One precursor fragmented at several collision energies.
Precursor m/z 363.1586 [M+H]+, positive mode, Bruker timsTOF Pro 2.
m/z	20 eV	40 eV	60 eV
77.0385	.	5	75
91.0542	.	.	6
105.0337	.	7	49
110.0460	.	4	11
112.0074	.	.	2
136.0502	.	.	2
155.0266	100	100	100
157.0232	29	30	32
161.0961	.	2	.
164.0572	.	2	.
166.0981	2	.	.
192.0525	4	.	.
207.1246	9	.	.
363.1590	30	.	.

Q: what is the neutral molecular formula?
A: C18H23ClN4O2
Q: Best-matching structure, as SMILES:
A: CCOc1ccnc(N2CCN(Cc3ccc(OC)c(Cl)c3)CC2)n1
